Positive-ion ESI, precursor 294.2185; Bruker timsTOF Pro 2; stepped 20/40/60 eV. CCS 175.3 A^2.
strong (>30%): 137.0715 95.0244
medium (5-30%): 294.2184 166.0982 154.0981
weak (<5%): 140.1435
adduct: [M+H]+
formula: C16H27N3O2
smiles: C1COC(C(C)(C)C)C1CNC(=O)c1cnn(CCC)c1
name: N-{[(2S,3R)-2-tert-butyloxolan-3-yl]methyl}-1-propyl-1H-pyrazole-4-carboxamide
